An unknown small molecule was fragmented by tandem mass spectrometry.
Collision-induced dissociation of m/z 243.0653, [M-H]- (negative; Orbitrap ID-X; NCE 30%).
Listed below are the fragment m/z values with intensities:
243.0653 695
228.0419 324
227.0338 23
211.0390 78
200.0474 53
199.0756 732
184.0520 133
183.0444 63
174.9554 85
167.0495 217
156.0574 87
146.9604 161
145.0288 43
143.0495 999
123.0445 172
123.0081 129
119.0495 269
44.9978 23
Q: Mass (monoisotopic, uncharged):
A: 244.0736
Q: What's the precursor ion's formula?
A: C14H11O4-
Q: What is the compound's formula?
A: C14H12O4
Q: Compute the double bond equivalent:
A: 9
Q: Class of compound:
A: Kavalactones
Q: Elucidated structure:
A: COc1cc(C=Cc2ccc(O)cc2)oc(=O)c1
Q: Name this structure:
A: 6-[2-(4-Hydroxyphenyl)ethenyl]-4-methoxypyran-2-one
Q: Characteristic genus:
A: Alpinia
